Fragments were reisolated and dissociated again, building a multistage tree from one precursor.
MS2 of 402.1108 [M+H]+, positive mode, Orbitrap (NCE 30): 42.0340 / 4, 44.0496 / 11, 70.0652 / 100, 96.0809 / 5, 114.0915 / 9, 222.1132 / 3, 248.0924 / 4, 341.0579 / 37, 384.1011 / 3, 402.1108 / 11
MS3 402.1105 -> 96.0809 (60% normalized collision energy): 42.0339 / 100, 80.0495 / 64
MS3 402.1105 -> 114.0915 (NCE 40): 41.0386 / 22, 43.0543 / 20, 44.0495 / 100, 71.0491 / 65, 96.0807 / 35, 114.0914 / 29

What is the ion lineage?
C21H21ClNO5+ -(C15H11ClO5)-> C6H10N+
C21H21ClNO5+ -(C15H9ClO4)-> C6H12NO+
- So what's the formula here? C21H20ClNO5
- Please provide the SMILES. C1(O)CN(C)CCC1c1c(O)cc(O)c2c(=O)cc(-c3ccccc3Cl)oc12
- Give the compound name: Flavopiridol
